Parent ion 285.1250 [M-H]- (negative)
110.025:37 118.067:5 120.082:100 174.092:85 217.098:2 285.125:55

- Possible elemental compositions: C8H20ClFN6O2 (+0.9 ppm), C16H18N2O3 (+1.9 ppm), C14H20F2N2S (+2.6 ppm), C13H22N2O3S (-9.9 ppm); 31 CHNOPSFCl formulas within 10 ppm
- What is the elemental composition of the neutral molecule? C16H18N2O3
- Molecular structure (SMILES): o1cccc1C(=O)NCCC(=O)Nc1ccc(C)c(C)c1
- MS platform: Bruker timsTOF Pro 2
- Energy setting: stepped 20/40/60 eV
- CCS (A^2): 173.0
